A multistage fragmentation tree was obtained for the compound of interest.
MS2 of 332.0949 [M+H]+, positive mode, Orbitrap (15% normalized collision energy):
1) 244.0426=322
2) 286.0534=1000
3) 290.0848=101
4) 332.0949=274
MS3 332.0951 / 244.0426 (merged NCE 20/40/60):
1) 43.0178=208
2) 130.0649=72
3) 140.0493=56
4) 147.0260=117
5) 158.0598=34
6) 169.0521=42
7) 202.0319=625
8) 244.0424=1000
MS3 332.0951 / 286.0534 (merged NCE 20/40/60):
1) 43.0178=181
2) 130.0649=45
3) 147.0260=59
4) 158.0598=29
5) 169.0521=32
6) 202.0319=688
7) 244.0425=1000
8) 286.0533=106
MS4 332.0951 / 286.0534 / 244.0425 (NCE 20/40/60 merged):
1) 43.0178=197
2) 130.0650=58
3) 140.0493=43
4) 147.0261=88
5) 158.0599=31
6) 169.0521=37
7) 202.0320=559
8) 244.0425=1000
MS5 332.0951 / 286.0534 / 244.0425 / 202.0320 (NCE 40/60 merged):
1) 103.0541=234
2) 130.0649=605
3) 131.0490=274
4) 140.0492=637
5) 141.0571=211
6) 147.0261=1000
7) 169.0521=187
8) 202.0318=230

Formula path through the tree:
C17H18NO4S+, minus C4H8O2 gives C13H10NO2S+
C17H18NO4S+, minus C2H6O gives C15H12NO3S+, minus C2H2O gives C13H10NO2S+, minus C2H2O gives C11H8NOS+
- Formula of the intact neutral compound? C17H17NO4S
- Structure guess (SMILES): CCOC(=O)c1c(NC(C)=O)sc(C(C)=O)c1-c1ccccc1
- Common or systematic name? ethyl 5-acetyl-2-(acetylamino)-4-phenylthiophene-3-carboxylate
